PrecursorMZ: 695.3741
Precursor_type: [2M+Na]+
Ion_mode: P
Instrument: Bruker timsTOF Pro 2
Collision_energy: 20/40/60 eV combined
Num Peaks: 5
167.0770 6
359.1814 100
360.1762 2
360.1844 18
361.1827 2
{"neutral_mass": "336.1910", "formula": "C15H24N6O3", "fragments": "359.1814 C15H24N6NaO3+", "rdbe": "7"}
